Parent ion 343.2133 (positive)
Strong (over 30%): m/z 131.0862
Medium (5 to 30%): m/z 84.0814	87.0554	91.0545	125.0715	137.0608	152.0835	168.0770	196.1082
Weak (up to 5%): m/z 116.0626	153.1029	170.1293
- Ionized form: [M+H]+
- Empirical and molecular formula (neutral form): C19H26N4O2
- What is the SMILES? O=C(NCc1ccc2c(c1)CCC2)N1CCC(N2CCNC2=O)CC1
- Which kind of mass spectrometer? Bruker timsTOF Pro 2
- Energy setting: 40 eV
- Collision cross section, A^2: 182.1
